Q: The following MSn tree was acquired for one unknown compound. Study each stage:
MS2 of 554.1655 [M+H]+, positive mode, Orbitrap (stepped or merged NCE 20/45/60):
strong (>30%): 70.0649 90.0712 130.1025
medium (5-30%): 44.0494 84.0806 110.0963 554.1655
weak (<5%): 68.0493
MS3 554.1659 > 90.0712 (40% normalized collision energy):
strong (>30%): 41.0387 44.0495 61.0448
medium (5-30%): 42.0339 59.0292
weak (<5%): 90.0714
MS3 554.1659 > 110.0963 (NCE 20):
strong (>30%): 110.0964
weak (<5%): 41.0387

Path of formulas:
C31H31Cl2FNO3+ -(C27H22Cl2O3)-> C4H9FN+
C31H31Cl2FNO3+ -(C24H19Cl2FO3)-> C7H12N+
FORMULA	C31H30Cl2FNO3
NAME	Amcenestrant
SMILES	O=C(O)c1ccc2c(c1)CCCC(c1ccc(Cl)cc1Cl)=C2c1ccc(OC2CCN(CCCF)C2)cc1
